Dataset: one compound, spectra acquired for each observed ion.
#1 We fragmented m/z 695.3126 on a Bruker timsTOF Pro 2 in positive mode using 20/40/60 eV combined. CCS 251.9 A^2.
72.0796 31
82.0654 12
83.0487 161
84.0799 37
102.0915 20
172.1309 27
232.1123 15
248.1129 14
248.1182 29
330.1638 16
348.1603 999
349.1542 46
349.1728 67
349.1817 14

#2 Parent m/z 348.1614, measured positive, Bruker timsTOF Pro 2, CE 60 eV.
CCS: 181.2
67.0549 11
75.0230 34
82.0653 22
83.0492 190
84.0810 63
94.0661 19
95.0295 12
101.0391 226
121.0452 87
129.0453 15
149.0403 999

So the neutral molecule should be 347.1527 from 695.3126 as [2M+H]+, 347.1541 from 348.1614 as [M+H]+.
1. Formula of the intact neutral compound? C19H22FNO4
2. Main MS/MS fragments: from the [2M+H]+ precursor, 348.1603 C19H23FNO4+, 84.0799 C5H10N+, 83.0487 C5H7O+, 72.0796 C4H10N+
3. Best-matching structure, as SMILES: CC1(C)CN(C(=O)Cc2coc3cc(F)ccc23)CC2(CCOC2)O1
4. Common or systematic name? 1-{7,7-dimethyl-2,6-dioxa-9-azaspiro[4.5]decan-9-yl}-2-(6-fluoro-1-benzofuran-3-yl)ethan-1-one
